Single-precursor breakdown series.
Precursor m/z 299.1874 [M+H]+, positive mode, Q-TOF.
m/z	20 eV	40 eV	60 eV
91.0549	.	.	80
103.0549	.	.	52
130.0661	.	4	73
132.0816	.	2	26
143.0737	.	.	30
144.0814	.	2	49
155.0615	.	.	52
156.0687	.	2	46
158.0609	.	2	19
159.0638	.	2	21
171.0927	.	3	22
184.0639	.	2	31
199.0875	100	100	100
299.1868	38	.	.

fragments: 199.0875 C12H11N2O+, 184.0639 C11H8N2O+, 171.0927 C11H11N2+, 156.0687 C10H8N2+, 155.0615 C10H7N2+, 91.0549 C7H7+
formula: C17H22N4O
smiles: Cc1ccccc1-n1ncc(C(=O)N(C)C2CCNC2)c1C
